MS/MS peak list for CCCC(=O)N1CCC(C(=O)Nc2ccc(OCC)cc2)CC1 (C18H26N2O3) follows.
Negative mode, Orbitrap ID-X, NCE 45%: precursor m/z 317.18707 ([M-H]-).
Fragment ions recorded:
M/Z,rel. int.
44.99766,6
86.06058,3
107.03696,8
134.02402,100
218.10490,8
247.14412,2
288.14688,23
